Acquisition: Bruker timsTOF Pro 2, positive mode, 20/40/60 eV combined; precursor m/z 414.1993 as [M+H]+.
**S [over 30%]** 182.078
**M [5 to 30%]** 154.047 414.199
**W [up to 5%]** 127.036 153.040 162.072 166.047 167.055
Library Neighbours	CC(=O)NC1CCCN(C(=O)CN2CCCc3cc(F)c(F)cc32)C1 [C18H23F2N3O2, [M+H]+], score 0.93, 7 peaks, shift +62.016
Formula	C23H25F2N3O2
Fragments	182.078 C10H10F2N+; 167.055 C9H7F2N+; 166.047 C9H6F2N+; 154.047 C8H6F2N+
Groups	amide; aniline nitrogen; benzene ring; piperidine; aryl fluoride
Smiles	O=C(Nc1ccccc1)C1CCN(C(=O)CN2CCCc3cc(F)cc(F)c32)CC1
